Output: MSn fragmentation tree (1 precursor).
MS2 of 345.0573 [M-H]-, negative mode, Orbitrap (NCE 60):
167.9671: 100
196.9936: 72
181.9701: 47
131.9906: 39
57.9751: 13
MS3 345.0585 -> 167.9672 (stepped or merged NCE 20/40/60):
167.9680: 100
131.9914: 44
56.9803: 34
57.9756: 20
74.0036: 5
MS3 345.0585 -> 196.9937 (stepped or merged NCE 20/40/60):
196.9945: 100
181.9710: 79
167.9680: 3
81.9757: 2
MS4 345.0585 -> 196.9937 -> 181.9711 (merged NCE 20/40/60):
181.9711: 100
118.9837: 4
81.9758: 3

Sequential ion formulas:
C16H14ClN4OS- -(C9H11N3O)-> C7H3ClNS-
C16H14ClN4OS- -(C8H8N2O)-> C8H6ClN2S- -(CH3)-> C7H3ClN2S-
FORMULA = C16H15ClN4OS
SMILES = c1cnccc1CNC(=O)CN(C)c1nc2c(Cl)cccc2s1
